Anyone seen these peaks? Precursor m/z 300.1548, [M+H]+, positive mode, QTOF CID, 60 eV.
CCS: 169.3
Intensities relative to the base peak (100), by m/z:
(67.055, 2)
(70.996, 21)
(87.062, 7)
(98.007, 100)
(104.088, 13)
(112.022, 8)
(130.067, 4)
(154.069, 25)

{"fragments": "130.067 C6H9FNO+; 104.088 C5H11FN+; 87.062 C5H8F+", "formula": "C14H22FN3OS", "rdbe": "5", "groups": "urea; pyrrolidine; thiazole", "smiles": "CC(C)(C)c1nc(CNC(=O)N2CCCC2CF)cs1"}
